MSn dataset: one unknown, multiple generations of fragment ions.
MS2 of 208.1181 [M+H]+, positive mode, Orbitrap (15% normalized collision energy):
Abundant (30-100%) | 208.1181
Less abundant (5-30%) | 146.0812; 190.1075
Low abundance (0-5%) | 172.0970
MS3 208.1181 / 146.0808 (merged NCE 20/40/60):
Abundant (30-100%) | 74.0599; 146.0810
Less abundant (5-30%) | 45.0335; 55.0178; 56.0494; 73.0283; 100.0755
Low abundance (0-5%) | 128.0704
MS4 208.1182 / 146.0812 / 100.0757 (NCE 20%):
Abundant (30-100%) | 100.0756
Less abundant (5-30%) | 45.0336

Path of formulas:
C8H18NO5+, minus C2H6O2 gives C6H12NO3+, minus CH2O2 gives C5H10NO+
Q: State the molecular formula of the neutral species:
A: C8H17NO5
Q: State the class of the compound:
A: Piperidines
Q: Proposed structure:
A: OCCN1CC(O)C(O)C(O)C1CO
Q: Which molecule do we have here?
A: Miglitol
